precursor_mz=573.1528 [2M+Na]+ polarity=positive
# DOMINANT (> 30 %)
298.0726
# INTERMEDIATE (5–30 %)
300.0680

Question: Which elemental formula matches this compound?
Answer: C14H14ClN3O
Question: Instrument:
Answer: Bruker timsTOF Pro 2
Question: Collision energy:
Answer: 40 eV
Question: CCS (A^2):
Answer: 242.9
